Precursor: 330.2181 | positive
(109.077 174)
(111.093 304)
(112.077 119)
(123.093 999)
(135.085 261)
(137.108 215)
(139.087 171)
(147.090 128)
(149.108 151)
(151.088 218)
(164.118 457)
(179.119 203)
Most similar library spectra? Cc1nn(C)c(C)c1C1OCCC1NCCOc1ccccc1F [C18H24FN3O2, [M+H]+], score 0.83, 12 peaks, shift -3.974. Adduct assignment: [M+H]+. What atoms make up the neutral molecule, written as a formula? C19H27N3O2. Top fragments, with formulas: 164.118 C9H14N3+, 123.093 C7H11N2+, 111.093 C6H11N2+. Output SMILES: Cc1cccc(OCCNC2CCOC2c2c(C)nn(C)c2C)c1. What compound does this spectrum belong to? (2R,3S)-N-[2-(3-methylphenoxy)ethyl]-2-(1,3,5-trimethyl-1H-pyrazol-4-yl)oxolan-3-amine. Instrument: Bruker timsTOF Pro 2. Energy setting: 40 eV. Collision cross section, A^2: 171.9.
